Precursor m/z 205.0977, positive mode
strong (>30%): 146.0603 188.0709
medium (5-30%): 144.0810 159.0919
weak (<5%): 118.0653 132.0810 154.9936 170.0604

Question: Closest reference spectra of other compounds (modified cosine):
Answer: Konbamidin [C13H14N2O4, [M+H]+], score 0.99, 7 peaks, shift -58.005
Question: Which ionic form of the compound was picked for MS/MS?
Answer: [M+H]+
Question: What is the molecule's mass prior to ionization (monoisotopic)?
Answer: 204.0899
Question: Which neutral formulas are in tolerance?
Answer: C11H12N2O2 (+2.7 ppm), C8H13FN2O3 (-2.9 ppm)
Question: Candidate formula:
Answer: C11H12N2O2
Question: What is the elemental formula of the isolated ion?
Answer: C11H13N2O2+
Question: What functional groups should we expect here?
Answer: carboxylic acid; primary amine; benzene ring; indole
Question: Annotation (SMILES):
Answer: NC(Cc1c[nH]c2ccccc12)C(=O)O
Question: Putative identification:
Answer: tryptophan
Question: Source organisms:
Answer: Atractylodes lancea, Solanum lycopersicum, Caenorhabditis elegans and 29 more
Question: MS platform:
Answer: Orbitrap ID-X
Question: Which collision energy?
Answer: NCE 20%
